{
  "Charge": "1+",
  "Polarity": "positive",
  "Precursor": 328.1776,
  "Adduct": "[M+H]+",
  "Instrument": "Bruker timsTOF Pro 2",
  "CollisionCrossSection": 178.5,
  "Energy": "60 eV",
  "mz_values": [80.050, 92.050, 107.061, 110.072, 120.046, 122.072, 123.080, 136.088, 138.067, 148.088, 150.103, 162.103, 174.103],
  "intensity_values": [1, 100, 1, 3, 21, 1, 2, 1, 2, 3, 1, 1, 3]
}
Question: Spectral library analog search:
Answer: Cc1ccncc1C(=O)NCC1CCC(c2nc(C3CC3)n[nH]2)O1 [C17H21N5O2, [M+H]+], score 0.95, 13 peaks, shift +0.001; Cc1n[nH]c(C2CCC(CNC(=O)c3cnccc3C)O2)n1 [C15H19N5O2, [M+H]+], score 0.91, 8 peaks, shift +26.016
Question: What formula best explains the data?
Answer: C17H21N5O2
Question: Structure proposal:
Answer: Cc1ncccc1C(=O)NCC1CCC(c2nc(C3CC3)n[nH]2)O1
Question: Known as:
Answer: N-{[(2R,5S)-5-(3-cyclopropyl-1H-1,2,4-triazol-5-yl)oxolan-2-yl]methyl}-2-methylpyridine-3-carboxamide
